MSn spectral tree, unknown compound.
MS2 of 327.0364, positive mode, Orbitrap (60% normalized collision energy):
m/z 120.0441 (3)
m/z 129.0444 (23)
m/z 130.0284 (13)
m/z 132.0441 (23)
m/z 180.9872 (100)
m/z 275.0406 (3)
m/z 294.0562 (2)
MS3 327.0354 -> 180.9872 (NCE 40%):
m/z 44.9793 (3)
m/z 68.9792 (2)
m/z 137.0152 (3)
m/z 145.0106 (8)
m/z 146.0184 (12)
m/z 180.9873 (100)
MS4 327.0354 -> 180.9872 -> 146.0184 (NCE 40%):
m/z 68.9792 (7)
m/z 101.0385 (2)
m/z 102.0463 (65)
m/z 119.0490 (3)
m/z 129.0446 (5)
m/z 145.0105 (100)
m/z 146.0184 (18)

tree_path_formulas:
C17H12ClN2OS+ -(C8H6N2O)-> C9H6ClS+ -(Cl)-> C9H6S+
Adduct: [M+H]+
Formula: C17H11ClN2OS
Smiles: O=c1nc(Cc2csc3ccc(Cl)cc23)[nH]c2ccccc12
